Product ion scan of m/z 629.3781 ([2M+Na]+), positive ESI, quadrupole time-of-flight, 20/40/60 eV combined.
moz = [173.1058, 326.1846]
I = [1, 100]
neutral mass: 303.1947
formula: C17H25N3O2
groups: amide, pyridine
smiles: CC1CC1C(=O)NCCC(=O)N(Cc1ccccn1)C(C)C
